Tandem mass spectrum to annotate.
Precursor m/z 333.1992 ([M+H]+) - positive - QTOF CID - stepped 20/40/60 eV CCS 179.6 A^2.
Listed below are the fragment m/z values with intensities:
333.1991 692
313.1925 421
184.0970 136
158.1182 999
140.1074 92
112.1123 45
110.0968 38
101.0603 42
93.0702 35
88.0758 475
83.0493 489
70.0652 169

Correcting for [M+H]+, the parent compound comes out at 333.1992 - 1.0073 = 332.1919 Da.
Within 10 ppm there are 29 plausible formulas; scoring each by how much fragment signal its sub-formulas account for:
C11H24N8O4 -0.4 ppm, 86%
C16H26F2N2O3 +2.3 ppm, 100%
C16H29FN2O2S -4.4 ppm, 81%
C19H25FN2O2 +5.8 ppm, 95%
C15H28N2O6 -8.5 ppm, 86%
Alternative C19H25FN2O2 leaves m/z 184.0970 unexplained; C16H26F2N2O3 annotates it as C9H14NO3+.
Formula C16H26F2N2O3 matches the most product ion signal (+2.3 ppm, 4 rings plus double bonds).
Major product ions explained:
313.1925 C16H26FN2O3+, loss of hydrogen fluoride (FH)
184.0970 C9H14NO3+, loss of C7H13F2N
158.1182 C8H16NO2+, loss of C8H11F2NO
140.1074 C8H14NO+, loss of C8H13F2NO2
88.0758 C4H10NO+, loss of C12H17F2NO2
83.0493 C5H7O+, loss of C11H20F2N2O2
70.0652 C4H8N+, loss of C12H19F2NO3
Assign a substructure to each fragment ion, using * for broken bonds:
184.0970 *C(=O)N1CC(C)OC2(CCOC2)C1
158.1182 *N1CC(C)OC2(CCOC2)C1
83.0493 *CC1(*)CCOC1
Matched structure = N-[(4,4-difluorocyclohexyl)methyl]-7-methyl-2,6-dioxa-9-azaspiro[4.5]decane-9-carboxamide, C16H26F2N2O3, CC1CN(C(=O)NCC2CCC(F)(F)CC2)CC2(CCOC2)O1
